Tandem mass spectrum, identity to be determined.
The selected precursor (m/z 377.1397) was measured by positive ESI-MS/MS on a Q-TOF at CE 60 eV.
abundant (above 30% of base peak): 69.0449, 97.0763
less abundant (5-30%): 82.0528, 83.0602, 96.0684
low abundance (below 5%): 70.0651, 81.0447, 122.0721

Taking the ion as [M+H]+, the neutral mass is 377.1397 - 1.0073 = 376.1324 Da.
How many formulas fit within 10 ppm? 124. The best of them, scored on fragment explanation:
C24H16N4O 0.0 ppm, 100%
C16H17F5N4O +0.5 ppm, 100%
C16H18ClFN8 -0.7 ppm, 100%
C16H20N6O3S +1.8 ppm, 100%
Both C16H20N6O3S and C24H16N4O annotate the same product ions, yet the formula is C16H20N6O3S (+1.8 ppm, RDBE 10).
Can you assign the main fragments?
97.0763 C5H9N2+, loss of C11H12N4O3S
96.0684 C5H8N2+, loss of C11H13N4O3S
83.0602 C4H7N2+, loss of C12H14N4O3S
82.0528 C4H6N2+, loss of C12H15N4O3S
69.0449 C3H5N2+, loss of C13H16N4O3S
Cleaved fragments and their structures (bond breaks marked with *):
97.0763 *C1CN(*)CCN1C
83.0602 *C(*)c1ncc[nH]1
82.0528 *C(*)c1ncc[nH]1
69.0449 *c1ncc[nH]1
All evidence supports C16H20N6O3S with the connectivity c12ncc(S(=O)(=O)N3CCN(C)C(c4ncc[nH]4)C3)cc1c(CC)no2.
